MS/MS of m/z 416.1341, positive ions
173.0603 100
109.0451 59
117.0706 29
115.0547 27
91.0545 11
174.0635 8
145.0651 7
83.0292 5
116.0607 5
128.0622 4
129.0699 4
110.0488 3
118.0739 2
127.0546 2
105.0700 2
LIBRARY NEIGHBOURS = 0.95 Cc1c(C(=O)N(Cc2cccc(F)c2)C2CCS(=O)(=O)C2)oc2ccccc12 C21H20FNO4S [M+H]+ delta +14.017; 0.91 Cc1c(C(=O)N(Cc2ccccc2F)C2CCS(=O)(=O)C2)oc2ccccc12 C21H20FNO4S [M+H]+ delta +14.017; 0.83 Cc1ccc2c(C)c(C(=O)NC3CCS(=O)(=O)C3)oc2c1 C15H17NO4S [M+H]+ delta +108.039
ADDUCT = [M+H]+
FORMULA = C22H22FNO4S
PRECURSOR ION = C22H23FNO4S+
GROUPS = amide; sulfone; benzene ring; furan; aryl fluoride
SMILES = Cc1ccc2oc(C(=O)N(Cc3cccc(F)c3)C3CCS(=O)(=O)C3)c(C)c2c1
INSTRUMENT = Bruker timsTOF Pro 2
COLLISION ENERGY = 60 eV
CCS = 199.4
